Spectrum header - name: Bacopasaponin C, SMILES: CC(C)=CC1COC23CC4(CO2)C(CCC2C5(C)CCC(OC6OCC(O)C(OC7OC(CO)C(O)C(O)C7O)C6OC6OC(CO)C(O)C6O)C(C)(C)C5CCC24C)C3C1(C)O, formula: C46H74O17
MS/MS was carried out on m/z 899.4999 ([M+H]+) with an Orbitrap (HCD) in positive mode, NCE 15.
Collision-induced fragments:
473.362   100 C30H49O4+ / 455.352   20 C30H47O3+ / 437.341   8 C30H45O2+ / 265.092   5 / 133.049   4 C5H9O4+ / 419.330   3 C30H43O+ / 123.116   3 / 259.080   3 / 295.101   3 / 207.174   3 C14H23O+
115.038   3 C5H7O3+ / 145.049   3 C6H9O4+ / 109.100   2 C8H13+ / 97.028   2 C5H5O2+
